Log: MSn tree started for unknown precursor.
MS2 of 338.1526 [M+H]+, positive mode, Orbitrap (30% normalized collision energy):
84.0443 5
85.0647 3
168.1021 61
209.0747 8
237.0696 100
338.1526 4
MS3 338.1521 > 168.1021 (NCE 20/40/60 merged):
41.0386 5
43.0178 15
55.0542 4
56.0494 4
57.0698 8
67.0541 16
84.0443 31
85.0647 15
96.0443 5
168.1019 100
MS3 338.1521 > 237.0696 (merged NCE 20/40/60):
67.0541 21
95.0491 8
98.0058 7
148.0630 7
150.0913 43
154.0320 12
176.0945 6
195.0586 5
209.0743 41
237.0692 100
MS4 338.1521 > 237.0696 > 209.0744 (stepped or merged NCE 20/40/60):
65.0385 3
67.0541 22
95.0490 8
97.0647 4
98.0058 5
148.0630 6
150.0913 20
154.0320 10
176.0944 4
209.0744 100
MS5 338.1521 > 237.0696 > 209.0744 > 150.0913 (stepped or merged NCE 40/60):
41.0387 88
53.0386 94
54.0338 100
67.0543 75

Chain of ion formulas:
C16H24N3O3S+ -(C7H10N2OS)-> C9H14NO2+
C16H24N3O3S+ -(C5H11NO)-> C11H13N2O2S+ -(CO)-> C10H13N2OS+ -(CHNS)-> C9H12NO+
Question: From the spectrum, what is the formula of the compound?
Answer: C16H23N3O3S
Question: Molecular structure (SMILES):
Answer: CC(C)c1cc(=O)n2c(n1)SCC2CC(=O)NCC1CCCO1
